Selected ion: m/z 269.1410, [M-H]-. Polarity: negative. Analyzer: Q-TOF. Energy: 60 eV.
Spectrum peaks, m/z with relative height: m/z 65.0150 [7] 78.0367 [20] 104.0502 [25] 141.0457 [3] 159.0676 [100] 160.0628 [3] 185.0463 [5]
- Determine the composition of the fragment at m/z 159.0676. C8H7N4-
- Which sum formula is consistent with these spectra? C15H18N4O
- What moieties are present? amide, pyridine, pyrazole
- Structure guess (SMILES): O=C(CC1CCCC1)Nc1cc(-c2ccncc2)n[nH]1
